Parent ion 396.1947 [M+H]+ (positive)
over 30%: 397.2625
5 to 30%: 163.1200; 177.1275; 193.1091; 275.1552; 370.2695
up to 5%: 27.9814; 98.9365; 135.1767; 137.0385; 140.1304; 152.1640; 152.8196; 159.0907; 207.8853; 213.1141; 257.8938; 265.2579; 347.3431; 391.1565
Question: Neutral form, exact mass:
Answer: 395.1870
Question: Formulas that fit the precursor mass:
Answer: C20H22FN7O (+1.1 ppm), C20H30NO5P (+3.2 ppm), C17H26FN7OS (-7.4 ppm), C12H29F3N5O4P (-8.9 ppm); 78 CHNOPSFCl formulas within 10 ppm
Question: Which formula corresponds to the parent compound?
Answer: C20H22FN7O
Question: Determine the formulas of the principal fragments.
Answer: 275.1552 C16H20FN2O+
Question: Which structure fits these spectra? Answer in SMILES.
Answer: c1(F)ccc(C(=O)NCC23CCCC2CN(c2ccc4nnnn4n2)C3)c(C)c1
Question: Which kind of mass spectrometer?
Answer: Bruker timsTOF Pro 2
Question: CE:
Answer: 20 eV
Question: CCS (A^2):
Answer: 261.5
